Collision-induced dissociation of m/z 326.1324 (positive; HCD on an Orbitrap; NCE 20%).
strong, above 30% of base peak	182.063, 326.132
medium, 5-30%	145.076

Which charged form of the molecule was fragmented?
[M+H]+
Candidate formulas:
C18H19N3OS (+0.7 ppm), C13H22F2NO4P (-1.0 ppm), C14H22ClF2NO3 (-1.6 ppm), C13H14F3N7 (-3.6 ppm), C23H16FN (-4.8 ppm); 24 CHNOPSFCl formulas within 5 ppm
Composition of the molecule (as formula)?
C18H19N3OS
Annotated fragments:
182.063 C9H12NOS+; 145.076 C9H9N2+
Anyone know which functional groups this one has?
amide; benzene ring; thiophene; imidazole
Identify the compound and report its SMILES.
O=C(Cc1cccs1)NCCCn1ccnc1-c1ccccc1
